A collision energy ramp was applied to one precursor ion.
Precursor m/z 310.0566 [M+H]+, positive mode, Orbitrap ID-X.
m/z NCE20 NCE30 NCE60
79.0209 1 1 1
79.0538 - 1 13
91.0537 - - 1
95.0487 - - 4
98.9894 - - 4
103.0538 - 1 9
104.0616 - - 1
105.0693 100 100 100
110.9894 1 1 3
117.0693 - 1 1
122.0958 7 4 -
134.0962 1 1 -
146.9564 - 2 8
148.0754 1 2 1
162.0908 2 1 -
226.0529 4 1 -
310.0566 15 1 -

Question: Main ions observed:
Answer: 105.0693 C8H9+; 79.0538 C6H7+
Question: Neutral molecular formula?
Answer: C14H15NO3S2
Question: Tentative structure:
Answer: O=C(CS(=O)(=O)c1cccs1)NCCc1ccccc1
